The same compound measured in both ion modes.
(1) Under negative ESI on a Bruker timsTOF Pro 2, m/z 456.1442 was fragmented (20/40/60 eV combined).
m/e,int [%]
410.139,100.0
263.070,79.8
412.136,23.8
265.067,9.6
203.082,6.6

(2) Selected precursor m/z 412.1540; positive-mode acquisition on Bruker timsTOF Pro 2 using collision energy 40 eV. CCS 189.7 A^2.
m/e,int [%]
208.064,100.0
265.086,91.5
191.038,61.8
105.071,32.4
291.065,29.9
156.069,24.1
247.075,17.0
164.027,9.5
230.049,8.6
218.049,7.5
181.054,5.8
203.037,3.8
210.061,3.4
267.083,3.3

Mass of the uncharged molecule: 411.1460 from 456.1442 as [M+HCOO]-; 411.1467 from 412.1540 as [M+H]+.
{"formula": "C21H22ClN5O2", "fragments": "from the [M+H]+ precursor, 291.065 C13H12ClN4O2+; 265.086 C12H14ClN4O+; 208.064 C10H11ClN3+; 191.038 C10H8ClN2+; 105.071 C8H9+", "smiles": "Cc1ccc(CNC(=O)NCC(=O)NCc2c(Cl)cccc2-n2ccnc2)cc1"}
